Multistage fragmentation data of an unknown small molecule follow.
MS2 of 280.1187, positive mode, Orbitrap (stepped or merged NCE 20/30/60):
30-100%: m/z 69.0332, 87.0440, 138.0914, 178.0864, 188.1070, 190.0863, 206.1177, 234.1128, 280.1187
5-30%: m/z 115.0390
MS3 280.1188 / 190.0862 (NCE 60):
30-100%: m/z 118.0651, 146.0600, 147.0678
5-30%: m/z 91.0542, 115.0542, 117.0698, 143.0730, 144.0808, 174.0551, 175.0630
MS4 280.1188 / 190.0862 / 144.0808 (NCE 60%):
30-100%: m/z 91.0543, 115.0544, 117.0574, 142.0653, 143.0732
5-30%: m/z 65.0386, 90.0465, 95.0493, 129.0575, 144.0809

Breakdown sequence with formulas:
C14H18NO5+, minus C3H6O3 gives C11H12NO2+, minus CH2O2 gives C10H10N+
1. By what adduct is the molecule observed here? [M+H]+
2. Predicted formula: C14H17NO5
3. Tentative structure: Cc1ccc(NC(=O)C2CCC(C(=O)O)O2)c(C)c1O
